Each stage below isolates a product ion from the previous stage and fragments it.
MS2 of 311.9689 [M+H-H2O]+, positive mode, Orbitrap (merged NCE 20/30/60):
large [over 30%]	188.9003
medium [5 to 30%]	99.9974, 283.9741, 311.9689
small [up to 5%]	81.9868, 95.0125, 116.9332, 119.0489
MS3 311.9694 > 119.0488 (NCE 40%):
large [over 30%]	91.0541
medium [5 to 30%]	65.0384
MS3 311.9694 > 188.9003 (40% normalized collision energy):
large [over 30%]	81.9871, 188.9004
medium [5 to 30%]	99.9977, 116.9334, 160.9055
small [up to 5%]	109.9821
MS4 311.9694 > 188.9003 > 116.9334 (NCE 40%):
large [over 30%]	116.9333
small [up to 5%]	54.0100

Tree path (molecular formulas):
C12H11BrNO2S+ -(C7H9NO)-> C5H2BrOS+
Formula	C12H12BrNO3S
Smiles	CC(O)(CNC(=O)c1cc(Br)cs1)c1ccco1
